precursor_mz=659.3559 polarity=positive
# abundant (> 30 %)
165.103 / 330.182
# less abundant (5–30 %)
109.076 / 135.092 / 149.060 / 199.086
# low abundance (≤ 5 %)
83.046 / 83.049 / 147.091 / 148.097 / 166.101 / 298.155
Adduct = [2M+H]+
Formula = C18H23N3O3
Name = 3-(methoxymethyl)-N-[2-(1-methyl-1H-imidazol-5-yl)oxan-4-yl]benzamide
Smiles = COCc1cccc(C(=O)NC2CCOC(c3cncn3C)C2)c1
Instrument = Bruker timsTOF Pro 2
Collision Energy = 60 eV
Ccs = 250.8
